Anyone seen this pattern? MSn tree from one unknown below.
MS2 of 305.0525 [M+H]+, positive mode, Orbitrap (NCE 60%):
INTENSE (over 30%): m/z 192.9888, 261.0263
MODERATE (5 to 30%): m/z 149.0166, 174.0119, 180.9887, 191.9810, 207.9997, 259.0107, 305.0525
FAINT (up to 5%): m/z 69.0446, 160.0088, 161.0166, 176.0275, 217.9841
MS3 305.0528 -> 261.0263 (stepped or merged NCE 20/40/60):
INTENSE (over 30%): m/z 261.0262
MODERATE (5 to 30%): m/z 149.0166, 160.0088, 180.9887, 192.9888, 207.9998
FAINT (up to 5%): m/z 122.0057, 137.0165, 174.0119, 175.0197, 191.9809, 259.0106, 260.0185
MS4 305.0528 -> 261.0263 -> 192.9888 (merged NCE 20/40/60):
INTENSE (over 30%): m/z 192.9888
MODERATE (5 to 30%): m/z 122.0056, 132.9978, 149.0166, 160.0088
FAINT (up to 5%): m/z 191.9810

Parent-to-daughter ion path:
C13H13N4OS2+ -(C2H4O)-> C11H9N4S2+
FORMULA: C13H12N4OS2
SMILES: C1COCCN1c1nc(-c2ccc3nsnc3c2)cs1
